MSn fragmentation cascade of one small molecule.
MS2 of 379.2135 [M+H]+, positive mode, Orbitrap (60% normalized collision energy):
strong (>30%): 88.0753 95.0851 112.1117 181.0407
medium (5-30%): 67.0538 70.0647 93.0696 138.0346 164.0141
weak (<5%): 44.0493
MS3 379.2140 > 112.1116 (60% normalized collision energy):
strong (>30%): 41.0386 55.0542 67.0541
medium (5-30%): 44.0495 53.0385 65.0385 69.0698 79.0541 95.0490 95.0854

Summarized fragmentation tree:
C19H28FN4O3+ -(C12H14FN3O3)-> C7H14N+
1. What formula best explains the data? C19H27FN4O3
2. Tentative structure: NC(=O)c1ccc(F)c(NC(=O)NCC2(N3CCOCC3)CCCCC2)c1
